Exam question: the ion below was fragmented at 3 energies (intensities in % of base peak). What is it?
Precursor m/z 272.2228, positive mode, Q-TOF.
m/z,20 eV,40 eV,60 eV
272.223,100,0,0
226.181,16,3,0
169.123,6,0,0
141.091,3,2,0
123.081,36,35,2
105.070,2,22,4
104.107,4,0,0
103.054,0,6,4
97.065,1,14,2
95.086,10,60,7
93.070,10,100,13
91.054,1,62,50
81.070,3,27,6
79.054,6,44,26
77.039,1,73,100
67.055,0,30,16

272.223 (C15H30NO3+) is most intense at low collision energy but is overtaken by 77.039 (C6H5+) at high collision energy.
Q: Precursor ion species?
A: [M+H]+
Q: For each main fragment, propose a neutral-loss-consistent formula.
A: 226.181 C13H24NO2+, 123.081 C8H11O+, 105.070 C8H9+, 97.065 C6H9O+, 95.086 C7H11+, 93.070 C7H9+, 91.054 C7H7+, 81.070 C6H9+
Q: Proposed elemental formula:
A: C15H29NO3
Q: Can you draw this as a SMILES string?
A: O(CC)C1CC(NCC(O)C(C)C)C12CCOCC2
